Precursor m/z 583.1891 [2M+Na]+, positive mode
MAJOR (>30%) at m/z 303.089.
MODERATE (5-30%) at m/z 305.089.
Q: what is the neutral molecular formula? C12H16N4O2S
Which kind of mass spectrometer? Bruker timsTOF Pro 2
CE: 20/40/60 eV combined
Collision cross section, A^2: 241.0
